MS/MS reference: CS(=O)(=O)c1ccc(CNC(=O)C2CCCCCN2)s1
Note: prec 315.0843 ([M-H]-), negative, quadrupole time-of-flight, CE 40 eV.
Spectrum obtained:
63.964 20 O2S-
78.986 52 CH3O2S-
80.981 8 C4HS-
92.982 43 C5HS-
160.973 100 C5H5O2S2-
235.087 7
235.093 10
